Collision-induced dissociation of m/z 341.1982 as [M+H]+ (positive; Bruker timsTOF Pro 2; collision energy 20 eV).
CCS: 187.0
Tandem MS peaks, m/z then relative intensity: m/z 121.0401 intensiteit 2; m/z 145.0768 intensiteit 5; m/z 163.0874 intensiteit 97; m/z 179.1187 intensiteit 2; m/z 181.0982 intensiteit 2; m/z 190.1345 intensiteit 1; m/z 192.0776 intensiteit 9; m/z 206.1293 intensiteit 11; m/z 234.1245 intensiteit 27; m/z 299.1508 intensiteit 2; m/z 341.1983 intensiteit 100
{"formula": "C19H24N4O2", "groups": "amide; aniline nitrogen; benzene ring; pyridine", "smiles": "Cc1ccc(NC(=O)CN(C)C(=O)c2cccnc2NC(C)C)cc1"}
